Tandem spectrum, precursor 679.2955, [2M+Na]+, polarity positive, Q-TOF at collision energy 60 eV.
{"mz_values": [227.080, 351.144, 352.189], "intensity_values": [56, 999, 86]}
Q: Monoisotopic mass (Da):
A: 328.1535
Q: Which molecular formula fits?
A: C17H20N4O3
Q: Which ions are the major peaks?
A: 351.144 C17H20N4NaO3+; 227.080 C11H12N2NaO2+
Q: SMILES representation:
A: CN1CC(C(=O)NC(CO)c2cnn(C)c2)c2ccccc2C1=O
